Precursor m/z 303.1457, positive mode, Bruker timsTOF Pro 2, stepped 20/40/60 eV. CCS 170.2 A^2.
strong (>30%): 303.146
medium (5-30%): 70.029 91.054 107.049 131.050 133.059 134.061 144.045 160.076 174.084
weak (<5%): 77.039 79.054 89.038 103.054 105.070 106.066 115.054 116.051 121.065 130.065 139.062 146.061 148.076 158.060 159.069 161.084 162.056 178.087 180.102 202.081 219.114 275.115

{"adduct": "[M+H]+", "neutral_mass": "302.1379", "candidate_formulas": "C15H18N4O3 (+1.8 ppm), C12H25ClF2N2S (-3.6 ppm), C13H23N2O4P (-3.7 ppm); 33 CHNOPSFCl formulas within 10 ppm", "formula": "C15H18N4O3", "precursor_ion": "C15H19N4O3+", "groups": "amide, phenol, benzene ring, morpholine", "smiles": "C1CN(C(=O)c2cnnn2CC)CC(c2cccc(O)c2)O1"}
